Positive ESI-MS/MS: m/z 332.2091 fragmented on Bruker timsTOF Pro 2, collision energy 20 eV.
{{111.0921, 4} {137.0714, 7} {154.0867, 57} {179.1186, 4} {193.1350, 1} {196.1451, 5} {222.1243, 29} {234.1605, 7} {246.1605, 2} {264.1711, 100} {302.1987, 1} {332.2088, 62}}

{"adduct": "[M+H]+", "candidate_formulas": "C17H25N5O2 (+3.0 ppm), C17H33NOS2 (+4.4 ppm), C14H29N5O2S (-7.2 ppm), C14H26F5N3 (-8.7 ppm); 16 CHNOPSFCl formulas within 10 ppm", "formula": "C17H25N5O2", "precursor_ion": "C17H26N5O2+", "groups": "amide; imidazole; pyrazole", "smiles": "Cc1nn(C)c(C)c1C1OCCC1NC(=O)CCCn1ccnc1"}
